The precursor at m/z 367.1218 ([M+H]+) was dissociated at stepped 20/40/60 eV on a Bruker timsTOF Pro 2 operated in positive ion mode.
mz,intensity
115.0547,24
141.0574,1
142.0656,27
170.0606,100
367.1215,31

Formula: C21H19ClN2O2
Fragments: 170.0606 C11H8NO+, 142.0656 C10H8N+, 115.0547 C9H7+
Smiles: Cc1ccc2cccc(C(=O)N3CCOC(c4cccc(Cl)c4)C3)c2n1
Name: 8-[2-(3-chlorophenyl)morpholine-4-carbonyl]-2-methylquinoline
